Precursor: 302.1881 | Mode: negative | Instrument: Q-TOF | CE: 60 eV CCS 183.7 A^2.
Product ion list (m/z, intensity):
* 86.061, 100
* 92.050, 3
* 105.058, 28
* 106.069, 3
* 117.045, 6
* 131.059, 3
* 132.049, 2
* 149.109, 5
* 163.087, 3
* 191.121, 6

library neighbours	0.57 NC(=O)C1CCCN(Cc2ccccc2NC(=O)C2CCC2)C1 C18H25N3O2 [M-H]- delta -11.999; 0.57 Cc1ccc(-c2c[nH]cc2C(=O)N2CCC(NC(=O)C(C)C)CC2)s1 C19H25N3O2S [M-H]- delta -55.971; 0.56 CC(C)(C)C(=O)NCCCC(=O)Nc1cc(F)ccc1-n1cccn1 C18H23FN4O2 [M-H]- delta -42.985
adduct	[M-H]-
candidate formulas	C10H25N9S (0.0 ppm), C17H25N3O2 (+2.3 ppm), C15H30NO3P (-3.1 ppm), C16H30ClNO2 (-3.7 ppm), C14H29N3O2S (-8.8 ppm); 10 CHNOPSFCl formulas within 10 ppm
formula	C17H25N3O2
precursor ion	C17H24N3O2-
fragments	117.045 C7H5N2-, 105.058 C7H7N-, 86.061 C4H8NO-
smiles	CCN(Cc1cccc(NC(=O)C2CCCCN2)c1)C(C)=O
